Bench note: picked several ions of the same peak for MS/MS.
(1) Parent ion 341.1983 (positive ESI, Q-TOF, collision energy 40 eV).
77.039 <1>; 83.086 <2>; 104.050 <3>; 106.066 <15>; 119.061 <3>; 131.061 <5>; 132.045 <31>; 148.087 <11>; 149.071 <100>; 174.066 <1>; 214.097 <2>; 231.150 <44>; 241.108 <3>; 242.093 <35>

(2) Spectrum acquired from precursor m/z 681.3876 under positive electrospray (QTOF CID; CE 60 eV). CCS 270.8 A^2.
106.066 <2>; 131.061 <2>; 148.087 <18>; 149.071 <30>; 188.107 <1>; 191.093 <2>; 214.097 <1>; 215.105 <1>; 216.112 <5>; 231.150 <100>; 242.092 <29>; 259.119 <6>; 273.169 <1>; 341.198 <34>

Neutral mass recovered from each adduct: 340.1910 from 341.1983 as [M+H]+, 340.1902 from 681.3876 as [2M+H]+.
formula: C19H24N4O2
fragments: from the [M+H]+ precursor, 242.093 C13H12N3O2+; 231.150 C14H19N2O+; 149.071 C8H9N2O+; 132.045 C8H6NO+; 106.066 C7H8N+
name: N-cyclohexyl-4-{[(5-cyclopropyl-1,2,4-oxadiazol-3-yl)methyl]amino}benzamide
smiles: O=C(NC1CCCCC1)c1ccc(NCc2noc(C3CC3)n2)cc1
